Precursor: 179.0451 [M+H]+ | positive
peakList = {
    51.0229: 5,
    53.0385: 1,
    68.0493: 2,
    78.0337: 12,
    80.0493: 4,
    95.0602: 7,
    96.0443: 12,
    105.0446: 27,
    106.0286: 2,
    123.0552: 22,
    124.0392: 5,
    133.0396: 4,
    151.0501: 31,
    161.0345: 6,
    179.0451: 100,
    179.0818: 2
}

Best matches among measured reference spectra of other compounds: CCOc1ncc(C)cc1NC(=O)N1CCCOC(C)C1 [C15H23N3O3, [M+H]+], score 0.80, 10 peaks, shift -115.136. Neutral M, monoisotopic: 178.0378. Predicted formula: C8H6N2O3. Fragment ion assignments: 151.0501 C7H7N2O2+, 123.0552 C6H7N2O+, 105.0446 C6H5N2+, 96.0443 C5H6NO+, 78.0337 C5H4N+. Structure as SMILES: C1(=O)Cc2c(C(=O)O)ccnc2N1. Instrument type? Orbitrap ID-X, MSn scans merged into one pseudo-MS2. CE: stepped or merged NCE 15/20/40/45/60.
